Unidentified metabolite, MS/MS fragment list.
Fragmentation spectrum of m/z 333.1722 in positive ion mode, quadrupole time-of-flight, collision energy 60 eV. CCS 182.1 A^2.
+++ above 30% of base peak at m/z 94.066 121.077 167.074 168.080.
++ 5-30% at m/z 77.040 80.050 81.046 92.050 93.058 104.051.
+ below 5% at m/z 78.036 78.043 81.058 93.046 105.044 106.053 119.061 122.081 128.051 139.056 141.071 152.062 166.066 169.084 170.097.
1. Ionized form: [M+H]+
2. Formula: C20H20N4O
3. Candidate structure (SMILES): O=C(NC1CCc2[nH]ncc2C1)c1cccc(Nc2ccccc2)c1
